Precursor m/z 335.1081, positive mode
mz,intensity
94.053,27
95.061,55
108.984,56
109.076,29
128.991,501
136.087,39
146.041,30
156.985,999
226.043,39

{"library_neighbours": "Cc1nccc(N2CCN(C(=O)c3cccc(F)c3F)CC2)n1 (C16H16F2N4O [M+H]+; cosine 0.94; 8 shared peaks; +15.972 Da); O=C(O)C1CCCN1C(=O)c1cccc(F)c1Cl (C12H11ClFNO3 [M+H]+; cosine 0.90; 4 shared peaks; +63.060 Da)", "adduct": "[M+H]+", "candidate_formulas": "C16H16ClFN4O (+3.5 ppm), C12H22Cl2F2N2O2 (-5.4 ppm), C15H24Cl2N2S (-8.7 ppm), C16H13F3N4O (-9.9 ppm); 86 CHNOPSFCl formulas within 10 ppm", "formula": "C16H16ClFN4O", "precursor_ion": "C16H17ClFN4O+", "fragments": "156.985 C7H3ClFO+, 128.991 C6H3ClF+, 108.984 C6H2Cl+", "smiles": "N1(C(=O)c2cccc(F)c2Cl)CCN(c2ccnc(C)n2)CC1", "instrument": "Bruker timsTOF Pro 2", "collision_energy": "60 eV"}
